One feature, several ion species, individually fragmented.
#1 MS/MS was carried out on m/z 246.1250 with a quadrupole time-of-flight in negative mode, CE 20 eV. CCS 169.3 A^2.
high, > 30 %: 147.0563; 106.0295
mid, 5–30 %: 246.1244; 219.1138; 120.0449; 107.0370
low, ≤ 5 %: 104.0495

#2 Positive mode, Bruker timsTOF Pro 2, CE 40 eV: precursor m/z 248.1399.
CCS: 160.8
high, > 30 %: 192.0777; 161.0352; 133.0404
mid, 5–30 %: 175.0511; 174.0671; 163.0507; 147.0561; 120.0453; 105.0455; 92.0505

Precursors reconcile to 247.1323 from 246.1250 as [M-H]-; 247.1326 from 248.1399 as [M+H]+.
Q: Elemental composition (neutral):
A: C13H17N3O2
Q: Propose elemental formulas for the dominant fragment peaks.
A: from the [M-H]- precursor, 147.0563 C8H7N2O-
Q: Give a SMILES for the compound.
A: Cc1cc(C(=O)NCC(C)C)c2c(C)noc2n1
